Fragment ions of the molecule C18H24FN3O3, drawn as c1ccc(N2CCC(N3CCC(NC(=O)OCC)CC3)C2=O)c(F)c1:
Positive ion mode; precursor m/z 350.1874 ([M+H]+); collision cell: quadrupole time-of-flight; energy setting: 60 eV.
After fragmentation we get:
Large [> 30 %]: 124.056
Medium [5–30 %]: 77.039 82.066 110.097 122.041 122.097 138.072 150.072 153.103 178.067
Small [≤ 5 %]: 83.074 95.030
Collision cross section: 184.3
